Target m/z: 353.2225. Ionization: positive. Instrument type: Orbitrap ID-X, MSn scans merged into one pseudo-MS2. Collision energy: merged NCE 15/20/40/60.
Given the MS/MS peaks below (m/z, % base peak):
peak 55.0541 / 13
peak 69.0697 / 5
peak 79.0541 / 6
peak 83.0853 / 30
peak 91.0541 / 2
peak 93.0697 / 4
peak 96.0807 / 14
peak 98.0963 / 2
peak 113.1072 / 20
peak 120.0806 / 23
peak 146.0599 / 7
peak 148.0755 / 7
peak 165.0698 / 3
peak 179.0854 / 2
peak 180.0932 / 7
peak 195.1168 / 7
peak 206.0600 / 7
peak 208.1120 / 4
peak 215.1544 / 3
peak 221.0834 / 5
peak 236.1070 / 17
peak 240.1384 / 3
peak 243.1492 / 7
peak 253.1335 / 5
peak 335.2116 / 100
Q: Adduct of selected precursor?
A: [M+H]+
Q: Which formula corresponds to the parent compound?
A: C22H28N2O2
Q: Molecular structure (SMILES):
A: C1CCC(NNC(=O)C(O)(c2ccc(C)cc2)c2ccc(C)cc2)CC1
